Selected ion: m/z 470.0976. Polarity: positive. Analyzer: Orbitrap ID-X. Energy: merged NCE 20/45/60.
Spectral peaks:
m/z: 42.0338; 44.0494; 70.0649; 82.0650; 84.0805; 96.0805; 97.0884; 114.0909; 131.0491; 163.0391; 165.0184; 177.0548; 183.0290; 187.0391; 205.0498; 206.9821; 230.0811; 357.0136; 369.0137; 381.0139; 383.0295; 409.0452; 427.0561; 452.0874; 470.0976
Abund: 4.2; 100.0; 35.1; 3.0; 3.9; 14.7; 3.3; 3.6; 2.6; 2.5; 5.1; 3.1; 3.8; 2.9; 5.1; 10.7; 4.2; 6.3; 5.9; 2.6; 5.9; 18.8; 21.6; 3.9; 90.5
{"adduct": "[M+H]+", "formula": "C22H19ClF3NO5", "smiles": "CN1CCC(c2c(O)cc(O)c3c(=O)cc(-c4ccc(C(F)(F)F)cc4Cl)oc23)C1CO", "name": "Voruciclib"}
